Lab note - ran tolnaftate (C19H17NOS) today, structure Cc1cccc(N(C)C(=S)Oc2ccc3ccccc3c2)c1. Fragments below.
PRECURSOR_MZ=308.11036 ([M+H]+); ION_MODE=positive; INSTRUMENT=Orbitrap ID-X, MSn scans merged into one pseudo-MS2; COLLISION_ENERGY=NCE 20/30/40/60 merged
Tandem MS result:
65.03844: 39
91.05407: 59 <C7H7+>
109.06463: 15
120.08058: 54 <C8H10N+>
123.02614: 20
148.07542: 100
164.05265: 58 <C9H10NS+>
180.04764: 22 <C9H10NOS+>
